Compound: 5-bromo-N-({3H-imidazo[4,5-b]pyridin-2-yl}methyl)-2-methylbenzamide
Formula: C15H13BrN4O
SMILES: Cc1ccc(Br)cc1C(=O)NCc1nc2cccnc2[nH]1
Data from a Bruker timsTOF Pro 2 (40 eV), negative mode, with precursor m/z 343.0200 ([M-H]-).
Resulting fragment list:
78.918 <1.00> "Br-", 118.041 <0.26> "C6H4N3-", 173.046 <0.17> "C8H5N4O-"
CCS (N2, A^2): 193.6
